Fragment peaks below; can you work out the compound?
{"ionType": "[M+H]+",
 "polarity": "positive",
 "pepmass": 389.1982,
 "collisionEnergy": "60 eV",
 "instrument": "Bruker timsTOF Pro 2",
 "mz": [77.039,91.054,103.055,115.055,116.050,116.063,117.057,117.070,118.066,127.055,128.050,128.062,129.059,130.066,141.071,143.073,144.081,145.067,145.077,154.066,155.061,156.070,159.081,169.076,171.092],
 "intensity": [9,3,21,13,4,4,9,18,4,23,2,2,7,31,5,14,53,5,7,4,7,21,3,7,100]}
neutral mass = 388.1899
formula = C23H24N4O2
groups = phenol, urea, benzene ring, pyrazole
smiles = CC(NC(=O)N1CC=C(c2ccc(O)cc2)CC1)c1ccc(-n2cccn2)cc1
name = 4-(4-hydroxyphenyl)-N-{1-[4-(1H-pyrazol-1-yl)phenyl]ethyl}-1,2,3,6-tetrahydropyridine-1-carboxamide
